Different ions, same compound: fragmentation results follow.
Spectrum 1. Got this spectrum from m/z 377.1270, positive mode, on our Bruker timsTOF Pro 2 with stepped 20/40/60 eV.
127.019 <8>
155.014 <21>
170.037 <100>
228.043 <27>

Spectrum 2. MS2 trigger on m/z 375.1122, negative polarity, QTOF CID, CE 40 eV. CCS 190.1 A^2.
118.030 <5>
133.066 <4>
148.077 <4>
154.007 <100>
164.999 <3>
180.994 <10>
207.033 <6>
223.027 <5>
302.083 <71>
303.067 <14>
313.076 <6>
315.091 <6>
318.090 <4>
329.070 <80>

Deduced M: 376.1197 from 377.1270 as [M+H]+; 376.1195 from 375.1122 as [M-H]-.
Q: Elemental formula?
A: C19H21ClN2O4
Q: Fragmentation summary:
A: from the [M-H]- precursor, 329.070 C17H14ClN2O3-; 315.091 C17H16ClN2O2-; 313.076 C17H14ClN2O2-; 180.994 C8H4ClNO2-; 154.007 C7H5ClNO-
Q: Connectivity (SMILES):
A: COc1cc(CNC2COc3ccccc3C2)cc(Cl)c1OCC(N)=O
